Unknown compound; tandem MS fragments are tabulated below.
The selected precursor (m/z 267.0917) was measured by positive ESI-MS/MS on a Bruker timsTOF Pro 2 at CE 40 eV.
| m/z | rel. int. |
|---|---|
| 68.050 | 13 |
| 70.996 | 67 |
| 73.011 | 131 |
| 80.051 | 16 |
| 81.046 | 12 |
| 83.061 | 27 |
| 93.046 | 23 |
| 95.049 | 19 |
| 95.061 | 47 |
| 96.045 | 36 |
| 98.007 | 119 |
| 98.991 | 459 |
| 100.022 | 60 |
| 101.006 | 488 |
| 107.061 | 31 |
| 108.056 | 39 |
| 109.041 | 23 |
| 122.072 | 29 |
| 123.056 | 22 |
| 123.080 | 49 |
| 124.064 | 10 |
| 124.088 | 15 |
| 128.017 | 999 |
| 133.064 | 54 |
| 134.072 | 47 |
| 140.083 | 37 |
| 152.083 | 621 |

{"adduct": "[M+H]+", "formula": "C11H14N4O2S", "name": "(2-{[(3-methoxy-1,2-thiazol-4-yl)methyl](methyl)amino}pyrimidin-4-yl)methanol", "smiles": "COc1nscc1CN(C)c1nccc(CO)n1"}
